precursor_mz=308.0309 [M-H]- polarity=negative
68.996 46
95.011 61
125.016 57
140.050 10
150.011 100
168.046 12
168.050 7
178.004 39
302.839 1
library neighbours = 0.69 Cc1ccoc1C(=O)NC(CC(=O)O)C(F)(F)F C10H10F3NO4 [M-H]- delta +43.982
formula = C12H11ClF3NO3
precursor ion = C12H10ClF3NO3-
fragments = 150.011 C8H5ClN-; 125.016 C7H6Cl-; 95.011 C3H2F3-; 68.996 CF3-
name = 3-[(4-chloro-2-methylphenyl)formamido]-4,4,4-trifluorobutanoic acid
smiles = Cc1cc(Cl)ccc1C(=O)NC(CC(=O)O)C(F)(F)F
instrument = Bruker timsTOF Pro 2
collision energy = 60 eV
ccs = 162.4
